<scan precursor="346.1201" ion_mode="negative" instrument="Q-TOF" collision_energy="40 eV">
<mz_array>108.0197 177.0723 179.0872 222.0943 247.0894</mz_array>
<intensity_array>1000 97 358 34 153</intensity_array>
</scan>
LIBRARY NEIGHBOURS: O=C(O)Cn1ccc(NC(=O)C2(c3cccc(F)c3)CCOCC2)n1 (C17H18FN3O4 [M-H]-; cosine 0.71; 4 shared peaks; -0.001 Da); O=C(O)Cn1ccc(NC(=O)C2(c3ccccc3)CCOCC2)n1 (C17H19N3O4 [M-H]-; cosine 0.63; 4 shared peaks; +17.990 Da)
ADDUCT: [M-H]-
NEUTRAL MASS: 347.1281
CANDIDATE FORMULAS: C17H18FN3O4 (-2.2 ppm), C11H26ClN3O5S (-2.3 ppm), C12H27ClNO6P (+2.7 ppm), C16H23ClFNO4 (-7.5 ppm); 74 CHNOPSFCl formulas within 10 ppm
FORMULA: C17H18FN3O4
RDBE: 10
SMILES: C(=O)(O)Cn1ccc(NC(=O)C2(c3ccc(F)cc3)CCOCC2)n1
